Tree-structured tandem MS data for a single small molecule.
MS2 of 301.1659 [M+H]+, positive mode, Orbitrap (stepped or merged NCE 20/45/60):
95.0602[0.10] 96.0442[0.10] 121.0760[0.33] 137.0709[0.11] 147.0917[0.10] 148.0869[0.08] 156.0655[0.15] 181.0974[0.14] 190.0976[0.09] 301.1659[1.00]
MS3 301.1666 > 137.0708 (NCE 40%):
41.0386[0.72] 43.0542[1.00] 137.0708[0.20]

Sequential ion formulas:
C16H21N4O2+ -(C9H12N2O)-> C7H9N2O+
What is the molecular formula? C16H20N4O2
Translate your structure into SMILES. CC(C)c1cc(C(=O)N2CCN(c3ccccn3)CC2)no1
